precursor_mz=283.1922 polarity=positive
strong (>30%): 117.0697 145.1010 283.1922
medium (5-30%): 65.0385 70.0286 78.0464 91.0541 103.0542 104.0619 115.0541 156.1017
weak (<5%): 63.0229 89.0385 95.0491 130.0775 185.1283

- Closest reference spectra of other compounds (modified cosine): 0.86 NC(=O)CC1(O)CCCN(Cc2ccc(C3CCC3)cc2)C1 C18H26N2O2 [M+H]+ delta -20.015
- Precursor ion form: [M+H]+
- Formula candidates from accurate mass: C17H22N4 (+1.7 ppm), C14H23FN4O (-2.4 ppm), C13H27FO5 (+2.4 ppm), C16H27ClN2 (-4.8 ppm); 6 CHNOPSFCl formulas within 5 ppm
- Formula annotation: C17H22N4
- Product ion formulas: 145.1010 C11H13+; 117.0697 C9H9+; 115.0541 C9H7+; 104.0619 C8H8+; 91.0541 C7H7+
- What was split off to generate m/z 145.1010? C6H10N4
- What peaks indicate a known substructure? 91.0541 = benzyl/tropylium
- Functional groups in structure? secondary amine, benzene ring
- Structure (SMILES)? C1CC(c2ccc(CNC3CCc4ncnn4C3)cc2)C1
- MS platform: Orbitrap ID-X, MSn scans merged into one pseudo-MS2
- Collision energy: NCE 20/30/40/60 merged
